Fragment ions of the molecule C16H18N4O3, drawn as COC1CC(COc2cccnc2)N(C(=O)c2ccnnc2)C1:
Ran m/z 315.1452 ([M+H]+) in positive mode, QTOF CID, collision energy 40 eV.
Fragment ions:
<data>
<pt peak_mz="79.030" i="56"/>
<pt peak_mz="82.066" i="38"/>
<pt peak_mz="97.066" i="36"/>
<pt peak_mz="107.024" i="505"/>
<pt peak_mz="120.056" i="93"/>
<pt peak_mz="139.050" i="39"/>
<pt peak_mz="148.052" i="115"/>
<pt peak_mz="188.082" i="114"/>
<pt peak_mz="220.109" i="1000"/>
</data>
